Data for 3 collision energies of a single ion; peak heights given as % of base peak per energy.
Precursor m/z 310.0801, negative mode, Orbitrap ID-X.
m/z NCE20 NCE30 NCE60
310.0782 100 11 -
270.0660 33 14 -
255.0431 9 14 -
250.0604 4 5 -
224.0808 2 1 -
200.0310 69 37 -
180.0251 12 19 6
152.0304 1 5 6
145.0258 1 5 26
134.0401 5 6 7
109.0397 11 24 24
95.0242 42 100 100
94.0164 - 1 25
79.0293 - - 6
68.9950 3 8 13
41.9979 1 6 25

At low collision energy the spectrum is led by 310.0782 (C14H11F3N3O2-); at high energy, 95.0242 (C4H3N2O-) takes over.
{"adduct": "[M-H]-", "fragments": "270.0660 C14H9FN3O2-, 255.0431 C13H6FN3O2-, 145.0258 C7H4F3-, 109.0397 C5H5N2O-, 95.0242 C4H3N2O-, 94.0164 C4H2N2O-, 68.9950 CF3-, 41.9979 CNO-", "formula": "C14H12F3N3O2", "name": "2-METHOXY-N-{[2-(TRIFLUOROMETHYL)PHENYL]METHYL}PYRIMIDINE-5-CARBOXAMIDE", "smiles": "COc1ncc(C(=O)NCc2ccccc2C(F)(F)F)cn1"}
